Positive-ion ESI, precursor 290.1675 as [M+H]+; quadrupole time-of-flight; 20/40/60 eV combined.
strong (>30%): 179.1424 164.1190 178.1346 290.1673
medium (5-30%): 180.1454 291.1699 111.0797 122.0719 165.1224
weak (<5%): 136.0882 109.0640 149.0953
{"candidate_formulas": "C13H21F2N3O2 (+0.1 ppm), C18H24ClN (+1.7 ppm), C16H20FN3O (+4.1 ppm), C11H20F5N3 (+8.6 ppm), C15H28ClNS (-9.9 ppm); 13 CHNOPSFCl formulas within 10 ppm", "formula": "C16H20FN3O", "precursor_ion": "C16H21FN3O+", "smiles": "CC(Oc1ccc(F)cc1)c1nnc2n1CC(C)(C)CC2"}
